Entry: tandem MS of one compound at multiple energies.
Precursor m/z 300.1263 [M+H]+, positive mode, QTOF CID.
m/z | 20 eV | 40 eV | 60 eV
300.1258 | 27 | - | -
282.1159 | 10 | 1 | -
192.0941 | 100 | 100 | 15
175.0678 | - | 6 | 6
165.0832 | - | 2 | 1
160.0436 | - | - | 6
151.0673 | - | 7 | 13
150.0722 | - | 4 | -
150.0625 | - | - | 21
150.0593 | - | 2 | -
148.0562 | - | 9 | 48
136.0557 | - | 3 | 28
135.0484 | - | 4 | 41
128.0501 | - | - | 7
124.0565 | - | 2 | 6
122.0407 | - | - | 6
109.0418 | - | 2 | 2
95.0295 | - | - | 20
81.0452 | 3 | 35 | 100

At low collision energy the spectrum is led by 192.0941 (C10H11FN3+); at high energy, 81.0452 (C4H5N2+) takes over.
1. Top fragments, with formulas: 282.1159 C15H13FN5+; 192.0941 C10H11FN3+; 95.0295 C6H4F+; 81.0452 C4H5N2+
2. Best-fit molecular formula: C15H14FN5O
3. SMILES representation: Cc1cc(NC(=O)Cc2ccn[nH]2)nn1-c1cccc(F)c1
